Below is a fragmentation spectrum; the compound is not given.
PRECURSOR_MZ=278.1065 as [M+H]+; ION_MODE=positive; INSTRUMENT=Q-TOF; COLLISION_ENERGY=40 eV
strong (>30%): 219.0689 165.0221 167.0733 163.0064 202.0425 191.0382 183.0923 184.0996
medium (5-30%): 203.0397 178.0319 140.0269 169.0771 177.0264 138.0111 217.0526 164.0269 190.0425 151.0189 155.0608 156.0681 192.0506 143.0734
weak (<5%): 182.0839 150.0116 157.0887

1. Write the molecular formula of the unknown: C14H16ClN3O
2. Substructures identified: amide, aniline nitrogen, nitrile, benzene ring, piperidine, aryl chloride
3. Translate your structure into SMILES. c1cc(N2CCC(NC(C)=O)CC2)c(C#N)cc1Cl
4. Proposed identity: N-[1-(4-chloro-2-cyanophenyl)piperidin-4-yl]acetamide
